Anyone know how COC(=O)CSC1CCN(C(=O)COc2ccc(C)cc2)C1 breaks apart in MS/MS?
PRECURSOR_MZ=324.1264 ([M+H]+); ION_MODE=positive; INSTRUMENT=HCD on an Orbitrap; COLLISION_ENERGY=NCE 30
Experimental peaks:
strong (>30%): 70.0649 [C4H8N+] 82.0649 [C5H8N+] 99.0261 [C5H7S+] 113.0834 [C6H11NO+] 121.0647 [C8H9O+] 190.1227 [C12H16NO+] 218.1178 [C13H16NO2+]
medium (5-30%): 159.0474 [C7H11O2S+]
